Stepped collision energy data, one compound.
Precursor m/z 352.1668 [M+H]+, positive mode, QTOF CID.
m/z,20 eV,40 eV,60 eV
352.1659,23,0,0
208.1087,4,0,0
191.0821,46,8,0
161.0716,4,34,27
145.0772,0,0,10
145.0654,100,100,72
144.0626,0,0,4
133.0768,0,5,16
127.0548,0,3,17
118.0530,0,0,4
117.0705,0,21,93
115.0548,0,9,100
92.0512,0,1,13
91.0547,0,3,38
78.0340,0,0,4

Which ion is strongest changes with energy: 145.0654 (C10H9O+) at the low end, 115.0548 (C9H7+) at the high end.
Annotated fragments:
191.0821 C10H11N2O2+, 161.0716 C9H9N2O+, 145.0654 C10H9O+, 133.0768 C8H9N2+, 127.0548 C10H7+, 117.0705 C9H9+, 115.0548 C9H7+, 91.0547 C7H7+
What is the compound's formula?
C20H21N3O3
Annotation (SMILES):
n1cccc(C(=O)NC(C)c2cc3ccccc3o2)c1N1CCOCC1
